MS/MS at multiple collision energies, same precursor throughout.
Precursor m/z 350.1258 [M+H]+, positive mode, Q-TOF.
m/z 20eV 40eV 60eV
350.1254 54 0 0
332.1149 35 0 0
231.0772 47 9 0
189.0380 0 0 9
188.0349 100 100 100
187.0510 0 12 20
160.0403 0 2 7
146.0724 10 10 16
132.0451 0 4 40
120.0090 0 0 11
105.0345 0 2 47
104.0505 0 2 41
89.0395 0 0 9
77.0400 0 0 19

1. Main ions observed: 332.1149 C18H14N5O2+, 231.0772 C12H11N2O3+, 188.0349 C10H6NO3+, 187.0510 C10H7N2O2+, 146.0724 C8H8N3+, 132.0451 C8H6NO+, 120.0090 C6H2NO2+, 104.0505 C7H6N+
2. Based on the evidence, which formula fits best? C18H15N5O3
3. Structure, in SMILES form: N#Cc1cccnc1NCCNC(=O)c1ccc(-c2ccco2)[nH]c1=O
